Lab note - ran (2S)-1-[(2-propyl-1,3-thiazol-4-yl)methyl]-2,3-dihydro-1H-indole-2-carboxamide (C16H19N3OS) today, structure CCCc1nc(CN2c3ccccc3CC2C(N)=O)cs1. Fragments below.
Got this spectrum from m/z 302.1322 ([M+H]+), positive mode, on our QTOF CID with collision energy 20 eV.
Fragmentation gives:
above 30% of base peak: 257.111; 302.133; 140.053
5-30%: 259.109
